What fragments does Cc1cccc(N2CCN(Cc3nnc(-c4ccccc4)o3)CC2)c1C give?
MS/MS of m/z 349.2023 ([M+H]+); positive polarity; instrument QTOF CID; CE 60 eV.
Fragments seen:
**Intense (> 30 %)** 105.071 [C8H9+], 117.058 [C8H7N+], 132.082 [C9H10N+], 144.082 [C10H10N+], 145.088 [C10H11N+], 160.113 [C11H14N+], 188.132 [C12H16N2+]
**Moderate (5–30 %)** 130.066 [C9H8N+], 131.073 [C9H9N+], 146.096 [C10H12N+], 173.108 [C11H13N2+], 187.124 [C12H15N2+]
Collision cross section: 187.6
